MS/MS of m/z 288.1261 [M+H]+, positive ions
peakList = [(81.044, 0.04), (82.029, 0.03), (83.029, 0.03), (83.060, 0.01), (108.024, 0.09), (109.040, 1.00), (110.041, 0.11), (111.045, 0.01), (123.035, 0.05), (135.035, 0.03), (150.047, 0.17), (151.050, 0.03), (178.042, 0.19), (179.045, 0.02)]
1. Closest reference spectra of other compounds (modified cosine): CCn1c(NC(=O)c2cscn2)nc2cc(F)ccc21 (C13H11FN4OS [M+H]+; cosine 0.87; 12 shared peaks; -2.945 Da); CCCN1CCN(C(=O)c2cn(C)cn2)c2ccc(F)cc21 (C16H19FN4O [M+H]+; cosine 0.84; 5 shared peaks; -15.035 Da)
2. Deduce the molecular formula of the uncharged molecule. C14H14FN5O
3. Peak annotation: 178.042 C8H5FN3O+, 150.047 C7H5FN3+, 109.040 C5H5N2O+
4. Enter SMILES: CCn1c(NC(=O)c2ccnn2C)nc2cc(F)ccc21
5. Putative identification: N-(1-ethyl-5-fluoro-1H-1,3-benzodiazol-2-yl)-1-methyl-1H-pyrazole-5-carboxamide
6. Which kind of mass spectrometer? Bruker timsTOF Pro 2
7. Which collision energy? 60 eV
8. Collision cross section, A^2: 164.7
